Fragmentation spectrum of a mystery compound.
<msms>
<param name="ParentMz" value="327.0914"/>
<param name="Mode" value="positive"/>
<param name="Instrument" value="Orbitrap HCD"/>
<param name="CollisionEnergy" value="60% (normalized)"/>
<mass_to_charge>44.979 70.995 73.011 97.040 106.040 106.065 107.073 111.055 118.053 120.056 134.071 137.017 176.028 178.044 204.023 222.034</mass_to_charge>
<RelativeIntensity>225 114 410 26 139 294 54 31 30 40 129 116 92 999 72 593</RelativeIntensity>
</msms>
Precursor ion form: [M+H]+. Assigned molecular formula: C16H14N4O2S. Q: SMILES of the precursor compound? c1(C(=O)OC(C)c2ccncc2)sc(-c2ncccn2)nc1C.
